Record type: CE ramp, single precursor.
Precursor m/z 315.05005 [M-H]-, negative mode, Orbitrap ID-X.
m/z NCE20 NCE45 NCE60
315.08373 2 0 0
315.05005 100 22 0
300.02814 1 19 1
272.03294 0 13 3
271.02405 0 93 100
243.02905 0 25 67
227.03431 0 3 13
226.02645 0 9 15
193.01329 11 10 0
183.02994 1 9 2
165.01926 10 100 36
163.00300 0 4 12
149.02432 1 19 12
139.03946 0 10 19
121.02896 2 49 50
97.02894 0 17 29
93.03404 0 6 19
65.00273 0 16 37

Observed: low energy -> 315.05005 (C16H11O7-) base peak; high energy -> 271.02405 (C14H7O6-) base peak.
1. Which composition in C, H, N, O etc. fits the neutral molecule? C16H12O7
2. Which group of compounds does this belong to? Phenylpropanoids and polyketides > Flavonoids
3. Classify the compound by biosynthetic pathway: Shikimates and Phenylpropanoids > Flavonoids > Flavonols
4. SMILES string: COc1cc(O)cc2oc(-c3ccc(O)c(O)c3)c(O)c(=O)c12
5. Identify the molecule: Azaleatin
6. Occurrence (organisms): Rhododendron luteum, Rhododendron dauricum, Carya illinoinensis, Rhododendron zoelleri and others
